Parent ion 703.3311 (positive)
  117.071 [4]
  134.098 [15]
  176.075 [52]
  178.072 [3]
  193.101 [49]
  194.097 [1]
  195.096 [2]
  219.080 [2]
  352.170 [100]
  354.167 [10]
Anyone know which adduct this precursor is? [2M+H]+
Neutral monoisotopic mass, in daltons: 351.1617
Which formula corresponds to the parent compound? C17H25N3O3S
Product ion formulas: 176.075 C7H14NO2S+, 134.098 C9H12N+, 117.071 C9H9+
Note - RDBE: 7
Structural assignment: CS(=O)(=O)N1CCC(CNC(=O)NC2Cc3ccccc3C2)CC1
MS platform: Bruker timsTOF Pro 2
CE: 20/40/60 eV combined
Collision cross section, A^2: 257.9
